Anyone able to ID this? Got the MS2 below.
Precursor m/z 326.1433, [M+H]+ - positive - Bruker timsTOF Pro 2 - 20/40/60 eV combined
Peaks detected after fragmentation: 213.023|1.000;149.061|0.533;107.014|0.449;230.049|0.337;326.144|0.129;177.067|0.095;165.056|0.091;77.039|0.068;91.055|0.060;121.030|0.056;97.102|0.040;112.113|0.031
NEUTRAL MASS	325.1348
PRECURSOR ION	C16H24NO4S+
FRAGMENTS	230.049 C9H12NO4S+; 213.023 C9H9O4S+; 149.061 C9H9O2+; 121.030 C7H5O2+; 107.014 C6H3O2+; 97.102 C7H13+; 91.055 C7H7+; 77.039 C6H5+
FORMULA	C16H23NO4S
GROUPS	sulfonamide, benzene ring
SMILES	O=S(=O)(NCC1CCCCC1)c1ccc2c(c1)OCCCO2
NAME	N-(cyclohexylmethyl)-3,4-dihydro-2H-1,5-benzodioxepine-7-sulfonamide
